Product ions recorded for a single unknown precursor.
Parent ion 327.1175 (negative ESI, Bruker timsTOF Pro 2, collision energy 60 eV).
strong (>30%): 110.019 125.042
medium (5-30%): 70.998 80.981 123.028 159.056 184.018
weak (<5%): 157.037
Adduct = [M-H]-
Formula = C18H20N2O2S
Smiles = CCc1sc(C(=O)Nc2ccc3c(c2)CCN3C(C)=O)cc1C
Name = N-(1-acetyl-2,3-dihydro-1H-indol-5-yl)-5-ethyl-4-methylthiophene-2-carboxamide
